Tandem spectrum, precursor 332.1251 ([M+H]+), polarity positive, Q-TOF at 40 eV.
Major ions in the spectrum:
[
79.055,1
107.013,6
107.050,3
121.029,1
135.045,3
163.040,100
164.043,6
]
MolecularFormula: C16H17N3O5. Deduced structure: Cc1nnc(C2COCCN2C(=O)c2cccc3c2OCCO3)o1.
